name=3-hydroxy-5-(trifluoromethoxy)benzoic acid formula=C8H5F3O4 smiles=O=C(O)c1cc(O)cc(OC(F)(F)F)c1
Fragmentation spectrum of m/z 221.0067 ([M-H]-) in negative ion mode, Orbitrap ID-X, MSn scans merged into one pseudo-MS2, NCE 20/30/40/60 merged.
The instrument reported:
strong (>30%): 63.024 84.990 91.019
medium (5-30%): 65.003 111.025 221.006
weak (<5%): 177.016
